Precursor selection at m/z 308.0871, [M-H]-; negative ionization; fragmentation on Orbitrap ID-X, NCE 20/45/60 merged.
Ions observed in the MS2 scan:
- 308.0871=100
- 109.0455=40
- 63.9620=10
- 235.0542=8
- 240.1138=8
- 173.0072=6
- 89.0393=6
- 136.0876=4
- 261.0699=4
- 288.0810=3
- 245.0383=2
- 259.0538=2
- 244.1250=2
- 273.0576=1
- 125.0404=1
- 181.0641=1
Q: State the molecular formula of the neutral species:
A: C14H16FN3O2S
Q: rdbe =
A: 8
Q: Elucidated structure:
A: Cc1ccc(S(=O)(=O)Nc2c3c(nn2C)CCC3)c(F)c1
